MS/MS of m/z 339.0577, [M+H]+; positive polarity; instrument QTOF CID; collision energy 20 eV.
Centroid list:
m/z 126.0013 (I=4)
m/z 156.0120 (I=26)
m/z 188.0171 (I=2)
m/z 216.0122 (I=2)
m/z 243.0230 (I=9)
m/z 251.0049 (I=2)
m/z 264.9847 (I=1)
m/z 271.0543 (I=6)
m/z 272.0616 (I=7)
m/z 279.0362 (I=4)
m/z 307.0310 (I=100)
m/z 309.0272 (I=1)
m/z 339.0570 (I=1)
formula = C15H15ClN2O3S
groups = amide; methoxy; benzene ring; thiazole; aryl chloride
smiles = s1cnc(COC)c1C(=O)N1CC(C)Oc2c(Cl)cccc21
